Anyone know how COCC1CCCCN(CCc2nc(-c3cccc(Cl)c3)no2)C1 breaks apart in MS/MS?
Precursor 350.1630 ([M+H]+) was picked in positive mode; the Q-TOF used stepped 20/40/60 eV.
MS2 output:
>30% | 156.140 [C9H18NO+]
5-30% | 79.055 [C6H7+] 81.070 [C6H9+] 124.113 [C8H14N+] 350.163 [C18H25ClN3O2+]
<5% | 111.081 [C7H11O+]
